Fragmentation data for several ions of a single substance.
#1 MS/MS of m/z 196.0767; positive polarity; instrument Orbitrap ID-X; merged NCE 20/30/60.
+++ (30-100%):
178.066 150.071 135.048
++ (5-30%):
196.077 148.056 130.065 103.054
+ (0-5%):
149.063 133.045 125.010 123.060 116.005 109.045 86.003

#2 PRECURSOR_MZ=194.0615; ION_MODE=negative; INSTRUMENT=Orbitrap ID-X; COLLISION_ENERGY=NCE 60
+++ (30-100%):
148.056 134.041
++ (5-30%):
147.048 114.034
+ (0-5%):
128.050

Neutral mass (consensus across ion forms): 195.0694 from 196.0767 as [M+H]+, 195.0688 from 194.0615 as [M-H]-
FORMULA: C10H10FNO2
FRAGMENTS: from the [M+H]+ precursor, 178.066 C10H9FNO+; 150.071 C9H9FN+; 135.048 C8H6FN+; 130.065 C9H8N+; 103.054 C8H7+
SMILES: O=C(O)C1CNc2ccc(F)cc2C1
